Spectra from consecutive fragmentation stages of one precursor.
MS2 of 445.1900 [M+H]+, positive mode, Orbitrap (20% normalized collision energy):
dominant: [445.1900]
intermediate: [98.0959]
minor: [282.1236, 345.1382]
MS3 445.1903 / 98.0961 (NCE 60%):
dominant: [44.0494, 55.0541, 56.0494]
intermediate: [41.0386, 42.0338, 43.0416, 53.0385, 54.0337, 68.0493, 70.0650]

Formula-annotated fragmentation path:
C22H29N4O4S+, minus C16H17N3O4S gives C6H12N+
MolecularFormula: C22H28N4O4S. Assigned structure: CCc1nn2c(c1-c1ccc(C)c(S(=O)(=O)N3CCCCCC3)c1)NC(=O)CCC2=O. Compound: 3-[3-(AZEPANE-1-SULFONYL)-4-METHYLPHENYL]-2-ETHYL-4H,5H,6H,7H,8H-PYRAZOLO[1,5-A][1,3]DIAZEPINE-5,8-DIONE.
